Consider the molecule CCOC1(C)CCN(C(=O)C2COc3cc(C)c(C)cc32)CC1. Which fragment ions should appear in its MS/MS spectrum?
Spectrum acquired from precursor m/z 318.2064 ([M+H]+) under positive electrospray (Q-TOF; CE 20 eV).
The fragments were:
TALL (above 30% of base peak) | 272.165 [C17H22NO2+]
MEDIUM (5-30%) | 318.207 [C19H28NO3+]; 204.103 [C12H14NO2+]; 147.081 [C10H11O+]
CCS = 180.3
